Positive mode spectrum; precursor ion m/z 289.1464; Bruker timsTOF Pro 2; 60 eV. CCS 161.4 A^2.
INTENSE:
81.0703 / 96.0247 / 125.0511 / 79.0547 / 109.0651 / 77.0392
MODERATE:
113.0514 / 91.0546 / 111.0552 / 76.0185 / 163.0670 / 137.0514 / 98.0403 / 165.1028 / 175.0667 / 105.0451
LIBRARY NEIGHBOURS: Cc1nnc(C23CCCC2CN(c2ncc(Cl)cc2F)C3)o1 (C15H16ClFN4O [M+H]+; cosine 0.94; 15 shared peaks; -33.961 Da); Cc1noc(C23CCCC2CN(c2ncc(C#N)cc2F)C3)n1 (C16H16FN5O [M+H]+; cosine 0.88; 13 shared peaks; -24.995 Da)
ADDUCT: [M+H]+
CANDIDATE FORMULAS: C7H19ClF2N8 (+0.7 ppm), C15H17FN4O (+1.7 ppm), C15H25FS2 (+3.3 ppm); 23 CHNOPSFCl formulas within 10 ppm
FORMULA: C15H17FN4O
FRAGMENTS: 125.0511 C6H6FN2+; 113.0514 C5H6FN2+; 111.0552 C5H7N2O+; 96.0247 C5H3FN+; 91.0546 C7H7+; 81.0703 C6H9+; 79.0547 C6H7+; 76.0185 C5H2N+
SMILES: Cc1nnc(C23CCCC2CN(c2ncccc2F)C3)o1
